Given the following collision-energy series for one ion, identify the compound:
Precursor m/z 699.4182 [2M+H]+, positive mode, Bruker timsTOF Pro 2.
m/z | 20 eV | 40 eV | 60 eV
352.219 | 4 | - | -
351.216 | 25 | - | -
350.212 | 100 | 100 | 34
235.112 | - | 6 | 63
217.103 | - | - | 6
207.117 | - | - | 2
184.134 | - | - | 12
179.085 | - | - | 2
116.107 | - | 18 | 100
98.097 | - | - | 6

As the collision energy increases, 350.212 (C23H28NO2+) gives way to 116.107 (C6H14NO+) as the dominant ion.
{"fragments": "350.212 C23H28NO2+; 235.112 C17H15O+; 184.134 C10H18NO2+; 116.107 C6H14NO+", "formula": "C23H27NO2", "smiles": "O=C(CCCc1ccc2c(c1)-c1ccccc1C2)N1CCC(CO)CC1"}
